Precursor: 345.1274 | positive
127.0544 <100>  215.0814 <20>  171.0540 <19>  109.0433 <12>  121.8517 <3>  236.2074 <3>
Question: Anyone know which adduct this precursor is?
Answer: [M+H]+
Question: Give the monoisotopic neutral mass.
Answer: 344.1195
Question: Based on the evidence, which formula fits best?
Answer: C18H20N2O3S
Question: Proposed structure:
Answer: N#CCCN(C1CCOCC1)S(=O)(=O)c1ccc2ccccc2c1
Question: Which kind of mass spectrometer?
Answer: Bruker timsTOF Pro 2
Question: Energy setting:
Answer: 60 eV
Question: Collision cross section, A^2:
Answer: 187.0
